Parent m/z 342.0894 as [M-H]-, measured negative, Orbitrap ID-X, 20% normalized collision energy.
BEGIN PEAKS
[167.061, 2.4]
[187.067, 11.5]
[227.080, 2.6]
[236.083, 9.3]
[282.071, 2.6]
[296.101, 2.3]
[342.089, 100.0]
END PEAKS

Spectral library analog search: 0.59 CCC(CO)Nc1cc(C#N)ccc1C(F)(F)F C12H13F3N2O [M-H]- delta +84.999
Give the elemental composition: C15H16F3N3OS
Neutral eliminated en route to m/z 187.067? C4H7F2NOS
Which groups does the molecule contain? amide, secondary amine, thioether, benzene ring, indole, trifluoromethyl
Q: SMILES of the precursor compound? O=C(NCCc1c(C(F)(F)F)[nH]c2ccccc12)C1CSCN1
